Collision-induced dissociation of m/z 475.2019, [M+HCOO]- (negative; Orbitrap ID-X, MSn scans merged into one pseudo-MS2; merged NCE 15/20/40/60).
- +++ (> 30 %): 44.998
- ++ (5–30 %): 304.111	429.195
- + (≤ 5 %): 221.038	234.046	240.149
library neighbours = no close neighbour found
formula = C22H30N4O3S
smiles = CC1=C(c2ccccc2)S(=O)(=O)N=C1N1CCCN(C(=O)NC2CCCCC2)CC1
name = N-CYCLOHEXYL-4-(4-METHYL-1,1-DIOXIDO-5-PHENYL-3-ISOTHIAZOLYL)-1,4-DIAZEPANE-1-CARBOXAMIDE
